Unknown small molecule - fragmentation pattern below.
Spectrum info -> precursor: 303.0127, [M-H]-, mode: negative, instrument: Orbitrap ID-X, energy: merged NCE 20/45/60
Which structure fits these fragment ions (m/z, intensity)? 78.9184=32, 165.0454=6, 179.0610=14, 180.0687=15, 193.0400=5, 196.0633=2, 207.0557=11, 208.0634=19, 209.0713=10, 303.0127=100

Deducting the [M-H]- adduct from the precursor gives 303.0127 + 1.0073 = 304.0200 Da.
Elemental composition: C14H13BrN2O, -3.8 ppm, RDBE 9.
Main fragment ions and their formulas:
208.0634 C13H8N2O-, loss of CH4Br
207.0557 C13H7N2O-, loss of CH5Br
180.0687 C12H8N2-, loss of C2H4BrO
179.0610 C12H7N2-, loss of C2H5BrO
78.9184 Br-, loss of C14H12N2O; bromide
It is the C14H13BrN2O compound drawn as CC(C)(C)c1cc(C=C(C#N)C#N)cc(Br)c1O.
What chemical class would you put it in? Phenylpropanes
